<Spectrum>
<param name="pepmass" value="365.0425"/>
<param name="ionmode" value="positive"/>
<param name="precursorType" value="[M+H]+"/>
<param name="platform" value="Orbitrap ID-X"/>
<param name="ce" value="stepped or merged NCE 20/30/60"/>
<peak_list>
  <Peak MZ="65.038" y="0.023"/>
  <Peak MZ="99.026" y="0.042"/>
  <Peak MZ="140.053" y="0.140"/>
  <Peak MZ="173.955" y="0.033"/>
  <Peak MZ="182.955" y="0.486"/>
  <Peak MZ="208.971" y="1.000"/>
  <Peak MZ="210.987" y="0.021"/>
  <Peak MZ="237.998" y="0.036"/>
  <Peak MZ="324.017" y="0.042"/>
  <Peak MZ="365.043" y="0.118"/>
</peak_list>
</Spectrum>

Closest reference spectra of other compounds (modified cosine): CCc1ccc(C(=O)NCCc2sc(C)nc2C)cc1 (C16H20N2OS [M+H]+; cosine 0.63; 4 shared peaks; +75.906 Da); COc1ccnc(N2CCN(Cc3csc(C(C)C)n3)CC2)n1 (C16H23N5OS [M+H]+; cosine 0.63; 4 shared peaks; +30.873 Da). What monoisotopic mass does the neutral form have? 364.0357. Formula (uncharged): C15H17BrN4S. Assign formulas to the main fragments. 237.998 C9H9BrN3+; 208.971 C8H6BrN2+; 140.053 C7H10NS+. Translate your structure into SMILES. Cc1nc(C)c(CCNCc2cn3ccc(Br)cc3n2)s1.
